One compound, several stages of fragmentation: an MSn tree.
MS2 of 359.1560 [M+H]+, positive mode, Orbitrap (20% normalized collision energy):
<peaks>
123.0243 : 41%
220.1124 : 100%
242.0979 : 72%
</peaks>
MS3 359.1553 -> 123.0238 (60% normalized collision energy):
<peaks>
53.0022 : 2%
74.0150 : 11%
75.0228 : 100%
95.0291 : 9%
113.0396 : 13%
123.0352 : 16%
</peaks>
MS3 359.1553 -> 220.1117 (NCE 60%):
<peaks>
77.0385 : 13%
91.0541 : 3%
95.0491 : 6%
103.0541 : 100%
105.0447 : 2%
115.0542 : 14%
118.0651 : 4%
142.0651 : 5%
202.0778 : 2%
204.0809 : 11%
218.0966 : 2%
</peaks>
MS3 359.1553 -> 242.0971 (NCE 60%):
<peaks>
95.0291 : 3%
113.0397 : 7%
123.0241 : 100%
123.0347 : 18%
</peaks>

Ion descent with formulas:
C23H20FN2O+ -(C16H16N2)-> C7H4FO+
C23H20FN2O+ -(C7H6FNO)-> C16H14N+
C23H20FN2O+ -(C8H7N)-> C15H13FNO+
{"formula": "C23H19FN2O", "name": "2-fluoro-N-[2-(1H-indol-3-yl)-2-phenylethyl]benzamide", "smiles": "O=C(NCC(c1ccccc1)c1c[nH]c2ccccc12)c1ccccc1F"}
